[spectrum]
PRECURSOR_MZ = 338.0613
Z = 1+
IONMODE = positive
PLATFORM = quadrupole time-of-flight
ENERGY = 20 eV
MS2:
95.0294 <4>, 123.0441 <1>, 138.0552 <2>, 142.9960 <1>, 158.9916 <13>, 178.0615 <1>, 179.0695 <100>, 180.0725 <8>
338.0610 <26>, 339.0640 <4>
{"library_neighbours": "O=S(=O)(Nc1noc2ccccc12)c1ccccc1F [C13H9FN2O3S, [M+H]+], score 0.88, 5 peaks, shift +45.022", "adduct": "[M+H]+", "neutral_mass": "337.0533", "formula": "C14H12FN3O4S", "smiles": "o1c(C)cc(-c2nnc(NS(=O)(=O)c3ccc(F)cc3)o2)c1C"}
